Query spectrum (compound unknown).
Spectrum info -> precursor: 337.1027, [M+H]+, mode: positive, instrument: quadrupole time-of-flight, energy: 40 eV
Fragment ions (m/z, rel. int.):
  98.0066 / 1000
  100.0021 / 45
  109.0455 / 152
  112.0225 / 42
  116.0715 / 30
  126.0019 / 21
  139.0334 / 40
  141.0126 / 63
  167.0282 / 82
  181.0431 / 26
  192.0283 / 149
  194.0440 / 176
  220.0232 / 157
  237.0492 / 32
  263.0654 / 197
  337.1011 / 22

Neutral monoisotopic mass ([M+H]+): 337.1027 - 1.0073 = 336.0954 Da
Mass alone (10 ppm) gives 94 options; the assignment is C16H17FN2O3S, error +3.1 ppm, RDBE 9.
Consistent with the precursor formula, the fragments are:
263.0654 C13H12FN2OS+, loss of C3H6O2
237.0492 C11H10FN2OS+, loss of C5H8O2
220.0232 C11H7FNOS+, loss of C5H11NO2
194.0440 C10H9FNS+, loss of C6H9NO3
192.0283 C10H7FNS+, loss of C6H11NO3
116.0715 C5H10NO2+, loss of C11H8FNOS
109.0455 C7H6F+, loss of C9H12N2O3S; fluorobenzyl
Bond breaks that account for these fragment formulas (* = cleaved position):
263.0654 *C(C)NC(=O)c1cnc(Cc2ccc(F)cc2)s1
237.0492 *NC(=O)c1cnc(Cc2ccc(F)cc2)s1
220.0232 *C(=O)c1cnc(Cc2ccc(F)cc2)s1
194.0440 *c1cnc(Cc2ccc(F)cc2)s1
Best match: methyl 3-({2-[(4-fluorophenyl)methyl]-1,3-thiazol-5-yl}formamido)butanoate (C16H17FN2O3S), SMILES COC(=O)CC(C)NC(=O)c1cnc(Cc2ccc(F)cc2)s1
